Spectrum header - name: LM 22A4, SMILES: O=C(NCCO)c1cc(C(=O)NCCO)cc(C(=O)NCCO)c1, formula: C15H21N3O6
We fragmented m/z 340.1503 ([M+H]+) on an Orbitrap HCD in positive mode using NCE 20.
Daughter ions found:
{"peakList": [[44.0494, 20], [150.0186, 2], [236.0557, 3], [279.0982, 100], [297.1089, 21], [323.1246, 11], [340.1512, 17]]}
